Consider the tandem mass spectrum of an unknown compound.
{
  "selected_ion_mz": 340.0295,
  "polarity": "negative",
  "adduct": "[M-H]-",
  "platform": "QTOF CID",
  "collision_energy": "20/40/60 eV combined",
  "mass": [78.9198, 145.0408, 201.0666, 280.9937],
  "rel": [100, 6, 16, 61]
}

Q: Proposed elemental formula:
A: C13H16BrN3O3
Q: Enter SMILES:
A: NC(=O)CC1(O)CCCN(C(=O)c2ccncc2Br)C1
